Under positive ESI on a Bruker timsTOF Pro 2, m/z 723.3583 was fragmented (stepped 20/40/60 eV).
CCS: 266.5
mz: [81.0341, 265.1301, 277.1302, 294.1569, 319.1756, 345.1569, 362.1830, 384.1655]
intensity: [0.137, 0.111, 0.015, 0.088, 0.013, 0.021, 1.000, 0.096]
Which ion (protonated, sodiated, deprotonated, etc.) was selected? [2M+H]+
Uncharged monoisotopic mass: 361.1750
Formula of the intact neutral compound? C17H23N5O4
Label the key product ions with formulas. 294.1569 C13H20N5O3+, 265.1301 C12H17N4O3+, 81.0341 C5H5O+
functional_groups: amide; urea; morpholine; furan; pyrazole
Resolved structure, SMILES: CC1CN(C(=O)Cn2cc(NC(=O)NCc3ccco3)cn2)CC(C)O1
